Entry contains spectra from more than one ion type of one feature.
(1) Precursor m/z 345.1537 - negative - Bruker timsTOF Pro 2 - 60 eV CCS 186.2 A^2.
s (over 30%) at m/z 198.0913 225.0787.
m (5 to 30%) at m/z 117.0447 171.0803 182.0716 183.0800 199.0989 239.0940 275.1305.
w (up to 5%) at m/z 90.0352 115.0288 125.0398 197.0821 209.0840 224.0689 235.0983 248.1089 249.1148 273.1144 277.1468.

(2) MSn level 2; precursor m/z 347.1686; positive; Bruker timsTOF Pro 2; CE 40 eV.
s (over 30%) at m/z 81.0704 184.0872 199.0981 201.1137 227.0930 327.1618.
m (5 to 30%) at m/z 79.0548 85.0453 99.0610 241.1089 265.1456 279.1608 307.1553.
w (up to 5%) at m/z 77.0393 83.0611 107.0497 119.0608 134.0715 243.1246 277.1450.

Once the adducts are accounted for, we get 346.1610 from 345.1537 as [M-H]-; 346.1613 from 347.1686 as [M+H]+.
- From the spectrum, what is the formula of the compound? C18H20F2N4O
- Exercise: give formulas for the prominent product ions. from the [M+H]+ precursor, 327.1618 C18H20FN4O+; 227.0930 C12H11N4O+; 201.1137 C11H13N4+; 199.0981 C11H11N4+; 184.0872 C11H10N3+
- Structure, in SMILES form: O=C(CC1CCCC1(F)F)Nc1cccc(-c2nc(C3CC3)n[nH]2)c1
